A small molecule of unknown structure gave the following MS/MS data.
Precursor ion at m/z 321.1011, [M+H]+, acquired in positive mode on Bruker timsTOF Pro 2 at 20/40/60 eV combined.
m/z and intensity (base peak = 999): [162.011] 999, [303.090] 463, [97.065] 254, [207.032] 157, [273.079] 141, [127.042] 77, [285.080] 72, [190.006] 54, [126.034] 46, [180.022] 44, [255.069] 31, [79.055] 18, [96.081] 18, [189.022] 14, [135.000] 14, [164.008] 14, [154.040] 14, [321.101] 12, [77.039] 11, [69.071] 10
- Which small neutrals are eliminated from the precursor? H2O (water) to 303.090; H4O2 (two waters) to 285.080
- What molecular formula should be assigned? C16H17ClN2O3
- Candidate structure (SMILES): O=C(NCC1(O)CCOCC1)c1ccc2ccc(Cl)cc2n1
